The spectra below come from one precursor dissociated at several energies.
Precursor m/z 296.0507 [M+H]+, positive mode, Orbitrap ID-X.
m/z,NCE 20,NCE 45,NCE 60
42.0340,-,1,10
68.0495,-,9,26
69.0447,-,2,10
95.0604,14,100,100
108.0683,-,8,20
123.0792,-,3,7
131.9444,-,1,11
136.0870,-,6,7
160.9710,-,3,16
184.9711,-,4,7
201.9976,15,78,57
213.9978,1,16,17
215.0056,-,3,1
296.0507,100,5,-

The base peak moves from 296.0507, C11H15BrN5+, at the lowest energy to 95.0604, C5H7N2+, at the highest.
Formula	C11H14BrN5
Smiles	Cc1nc(C)c(Br)c(NCCc2ccn[nH]2)n1
